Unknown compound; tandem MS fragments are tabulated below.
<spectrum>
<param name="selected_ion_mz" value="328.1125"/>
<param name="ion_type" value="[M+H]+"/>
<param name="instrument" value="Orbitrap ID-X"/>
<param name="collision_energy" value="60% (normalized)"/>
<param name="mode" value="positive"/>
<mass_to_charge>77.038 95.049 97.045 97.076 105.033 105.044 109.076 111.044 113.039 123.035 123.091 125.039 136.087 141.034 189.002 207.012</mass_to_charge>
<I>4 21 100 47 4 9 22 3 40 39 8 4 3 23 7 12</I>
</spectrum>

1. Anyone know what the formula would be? C14H18FN3O3S
2. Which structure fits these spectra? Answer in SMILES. COc1ccc(F)cc1S(=O)(=O)NCCn1nc(C)cc1C
